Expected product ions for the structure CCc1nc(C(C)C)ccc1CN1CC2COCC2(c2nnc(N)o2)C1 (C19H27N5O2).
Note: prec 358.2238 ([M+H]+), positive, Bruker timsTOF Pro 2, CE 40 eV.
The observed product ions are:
strong (>30%): 162.1285
medium (5-30%): 147.1050 146.0974
weak (<5%): 164.1440
